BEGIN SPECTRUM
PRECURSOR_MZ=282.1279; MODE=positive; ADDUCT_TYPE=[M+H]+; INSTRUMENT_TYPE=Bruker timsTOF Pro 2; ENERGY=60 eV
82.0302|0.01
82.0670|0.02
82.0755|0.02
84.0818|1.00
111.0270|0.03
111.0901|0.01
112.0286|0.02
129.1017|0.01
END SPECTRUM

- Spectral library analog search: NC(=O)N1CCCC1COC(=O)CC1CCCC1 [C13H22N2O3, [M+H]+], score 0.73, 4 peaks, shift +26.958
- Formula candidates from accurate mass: C13H19N3O2S (+2.9 ppm), C9H19N3O7 (-6.0 ppm), C14H20NO3P (+9.0 ppm); 21 CHNOPSFCl formulas within 10 ppm
- Proposed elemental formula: C13H19N3O2S
- Product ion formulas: 84.0818 C5H10N+
- SMILES: O=C(NCCc1cccs1)NC1CCCCNC1=O
